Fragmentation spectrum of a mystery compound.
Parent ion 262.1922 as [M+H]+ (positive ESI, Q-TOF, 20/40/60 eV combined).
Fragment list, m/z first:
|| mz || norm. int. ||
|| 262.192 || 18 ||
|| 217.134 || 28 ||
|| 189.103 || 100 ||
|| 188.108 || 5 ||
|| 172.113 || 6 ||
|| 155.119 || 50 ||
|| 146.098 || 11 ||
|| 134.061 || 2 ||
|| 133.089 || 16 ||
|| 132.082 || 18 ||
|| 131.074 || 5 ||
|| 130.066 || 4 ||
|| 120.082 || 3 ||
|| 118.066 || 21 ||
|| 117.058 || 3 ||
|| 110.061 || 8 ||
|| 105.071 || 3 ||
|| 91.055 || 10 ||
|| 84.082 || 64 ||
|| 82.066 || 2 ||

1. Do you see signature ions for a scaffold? 84.082 = tetrahydropyridinium (piperidine type)
2. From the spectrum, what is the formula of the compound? C15H23N3O
3. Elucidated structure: CCNC(=O)N1CCC(Nc2ccc(C)cc2)CC1
4. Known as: N-ethyl-4-[(4-methylphenyl)amino]piperidine-1-carboxamide
